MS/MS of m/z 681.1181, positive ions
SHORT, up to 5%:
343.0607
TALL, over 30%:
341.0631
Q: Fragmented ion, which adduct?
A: [2M+H]+
Q: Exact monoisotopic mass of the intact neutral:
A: 340.0551
Q: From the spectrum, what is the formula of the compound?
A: C14H16N2O4S2
Q: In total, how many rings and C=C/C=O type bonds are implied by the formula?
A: 8
Q: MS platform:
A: Bruker timsTOF Pro 2
Q: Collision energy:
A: 20 eV
Q: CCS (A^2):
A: 247.8
